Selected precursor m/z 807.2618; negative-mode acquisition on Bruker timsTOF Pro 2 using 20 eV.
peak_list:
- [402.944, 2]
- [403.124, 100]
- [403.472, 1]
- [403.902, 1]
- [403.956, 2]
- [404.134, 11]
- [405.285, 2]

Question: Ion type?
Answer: [2M-H]-
Question: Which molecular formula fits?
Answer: C21H19F3N2O3
